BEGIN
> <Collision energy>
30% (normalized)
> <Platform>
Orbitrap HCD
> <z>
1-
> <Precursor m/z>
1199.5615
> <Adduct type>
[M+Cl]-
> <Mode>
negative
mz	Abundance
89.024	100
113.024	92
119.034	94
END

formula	C56H92O25
smiles	CC1CCC2(OC1)OC1CC3C4CC=C5CC(OCCC(COC6OC(CO)C(OC7OC(CO)C(O)C(O)C7O)C(O)C6O)COC6OC(CO)C(OC7OC(CO)C(O)C(O)C7O)C(O)C6O)CCC5(C)C4CCC3(C)C1C2C
name	Glyco-diosgenin
